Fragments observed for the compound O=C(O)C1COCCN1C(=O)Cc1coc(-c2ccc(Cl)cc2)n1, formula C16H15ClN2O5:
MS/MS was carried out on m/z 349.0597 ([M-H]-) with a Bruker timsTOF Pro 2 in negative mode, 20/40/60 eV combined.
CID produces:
#1 130.052 (100)
#2 236.012 (50)
#3 192.022 (31)
#4 218.001 (25)
#5 305.070 (21)
#6 349.060 (11)
#7 190.006 (10)
